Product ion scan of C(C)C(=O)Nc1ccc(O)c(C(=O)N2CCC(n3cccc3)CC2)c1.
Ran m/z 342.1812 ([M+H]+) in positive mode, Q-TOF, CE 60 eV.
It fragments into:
below 5% at m/z 91.055 [C7H7+] 93.059 [C6H7N+] 94.067 [C6H8N+] 137.024.
5-30% at m/z 81.035 [C5H5O+] 84.082 [C5H10N+] 96.082 [C6H10N+] 108.082 [C7H10N+] 109.030 136.040 [C7H6NO2+] 136.076 [C8H10NO+] 149.049 [C8H7NO2+] 164.072 [C9H10NO2+].
above 30% of base peak at m/z 80.051 [C5H6N+] 108.045 [C6H6NO+] 192.066 [C10H10NO3+].
Ion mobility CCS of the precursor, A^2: 186.2
